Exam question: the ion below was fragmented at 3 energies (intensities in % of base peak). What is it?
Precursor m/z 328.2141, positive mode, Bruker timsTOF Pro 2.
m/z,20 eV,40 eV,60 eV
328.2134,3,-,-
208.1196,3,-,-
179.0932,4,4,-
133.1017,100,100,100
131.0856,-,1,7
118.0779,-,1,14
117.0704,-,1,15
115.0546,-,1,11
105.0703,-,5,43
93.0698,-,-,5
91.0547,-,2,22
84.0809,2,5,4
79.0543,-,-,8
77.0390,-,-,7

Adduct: [M+H]+
Fragments: 133.1017 C10H13+; 118.0779 C9H10+; 117.0704 C9H9+; 115.0546 C9H7+; 105.0703 C8H9+; 91.0547 C7H7+
Formula: C18H25N5O
Smiles: Cc1cc(C)c(CNC(=O)N2CCC(n3cncn3)CC2)c(C)c1
